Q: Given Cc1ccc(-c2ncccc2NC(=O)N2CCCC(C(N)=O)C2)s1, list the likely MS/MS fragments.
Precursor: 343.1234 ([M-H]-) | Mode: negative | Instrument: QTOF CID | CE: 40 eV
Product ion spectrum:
30-100%	127.087 [C6H11N2O-]
5-30%	155.061 / 189.049 [C10H9N2S-]
